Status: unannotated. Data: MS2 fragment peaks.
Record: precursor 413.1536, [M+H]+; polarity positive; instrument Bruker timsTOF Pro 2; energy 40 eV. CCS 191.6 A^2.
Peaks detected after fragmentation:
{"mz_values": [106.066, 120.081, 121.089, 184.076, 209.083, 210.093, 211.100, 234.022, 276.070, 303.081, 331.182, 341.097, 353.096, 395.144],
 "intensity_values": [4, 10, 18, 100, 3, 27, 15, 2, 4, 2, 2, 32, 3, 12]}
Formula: C22H24N2O4S
Smiles: CN(C(=O)c1cccc(S(=O)(=O)N2CC3CC4CC3C2C4O)c1)c1ccccc1
